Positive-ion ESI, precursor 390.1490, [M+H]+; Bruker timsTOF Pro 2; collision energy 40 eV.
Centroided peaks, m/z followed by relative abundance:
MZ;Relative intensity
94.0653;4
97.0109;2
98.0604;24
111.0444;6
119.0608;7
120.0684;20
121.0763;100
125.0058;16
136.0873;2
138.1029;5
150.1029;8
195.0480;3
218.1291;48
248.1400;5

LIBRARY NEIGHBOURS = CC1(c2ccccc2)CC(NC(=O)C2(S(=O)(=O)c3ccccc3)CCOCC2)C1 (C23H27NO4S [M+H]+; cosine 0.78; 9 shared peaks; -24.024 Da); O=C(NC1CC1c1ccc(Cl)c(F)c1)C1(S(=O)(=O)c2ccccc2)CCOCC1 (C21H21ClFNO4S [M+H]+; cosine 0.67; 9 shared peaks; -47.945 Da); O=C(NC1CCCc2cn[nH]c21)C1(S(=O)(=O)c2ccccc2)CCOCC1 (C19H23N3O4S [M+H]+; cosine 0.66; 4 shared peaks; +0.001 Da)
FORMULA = C19H23N3O4S
SMILES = c1cccc(S(=O)(=O)C2(C(=O)NC3CCc4[nH]ncc4C3)CCOCC2)c1
